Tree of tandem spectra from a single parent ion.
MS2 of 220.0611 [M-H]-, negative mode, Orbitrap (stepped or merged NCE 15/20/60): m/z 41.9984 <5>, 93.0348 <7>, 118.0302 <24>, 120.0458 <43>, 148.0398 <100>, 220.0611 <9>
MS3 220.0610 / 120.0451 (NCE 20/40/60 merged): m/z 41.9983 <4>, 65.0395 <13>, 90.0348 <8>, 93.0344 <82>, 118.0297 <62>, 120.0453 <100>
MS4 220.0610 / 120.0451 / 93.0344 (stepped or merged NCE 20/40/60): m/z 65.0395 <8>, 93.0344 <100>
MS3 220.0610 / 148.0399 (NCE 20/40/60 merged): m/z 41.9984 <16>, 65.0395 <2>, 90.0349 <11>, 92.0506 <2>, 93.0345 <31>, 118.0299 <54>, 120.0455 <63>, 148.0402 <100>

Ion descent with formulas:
C11H10NO4-, minus C4H4O3 gives C7H6NO-, minus CHN gives C6H5O-
C11H10NO4-, minus C3H4O2 gives C8H6NO2-
formula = C11H11NO4
smiles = O=C(O)CCN1C(=O)COc2ccccc21
